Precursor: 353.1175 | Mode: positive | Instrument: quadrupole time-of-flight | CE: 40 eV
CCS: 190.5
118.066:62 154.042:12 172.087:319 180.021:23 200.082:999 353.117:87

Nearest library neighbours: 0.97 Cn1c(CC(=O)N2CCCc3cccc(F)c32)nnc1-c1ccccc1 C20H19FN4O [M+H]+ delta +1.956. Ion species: [M+H]+. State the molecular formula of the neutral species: C19H17ClN4O. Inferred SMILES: Cn1c(CC(=O)N2CCc3ccc(Cl)cc32)nnc1-c1ccccc1. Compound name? 1-(6-chloro-2,3-dihydro-1H-indol-1-yl)-2-(4-methyl-5-phenyl-4H-1,2,4-triazol-3-yl)ethan-1-one.
